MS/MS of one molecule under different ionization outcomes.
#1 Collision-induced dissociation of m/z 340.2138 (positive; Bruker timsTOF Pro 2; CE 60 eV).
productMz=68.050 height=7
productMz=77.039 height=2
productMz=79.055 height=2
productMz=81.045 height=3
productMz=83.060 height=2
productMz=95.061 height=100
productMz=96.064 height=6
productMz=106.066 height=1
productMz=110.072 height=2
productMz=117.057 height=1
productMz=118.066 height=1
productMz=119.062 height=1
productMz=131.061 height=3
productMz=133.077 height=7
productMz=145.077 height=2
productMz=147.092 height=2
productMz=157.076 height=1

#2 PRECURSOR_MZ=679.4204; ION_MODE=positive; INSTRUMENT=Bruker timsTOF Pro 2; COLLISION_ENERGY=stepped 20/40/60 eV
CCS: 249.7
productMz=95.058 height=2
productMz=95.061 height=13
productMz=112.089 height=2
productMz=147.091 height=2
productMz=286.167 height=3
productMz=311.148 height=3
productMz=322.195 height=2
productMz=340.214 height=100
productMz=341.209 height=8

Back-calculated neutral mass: 339.2065 from 340.2138 as [M+H]+; 339.2066 from 679.4204 as [2M+H]+.
{"formula": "C19H25N5O", "fragments": "from the [M+H]+ precursor, 133.077 C8H9N2+; 95.061 C5H7N2+", "smiles": "c1(CNC(=O)C2C3CCC2(c2ccnn2C2CCC2)C3)cn(C)cn1"}
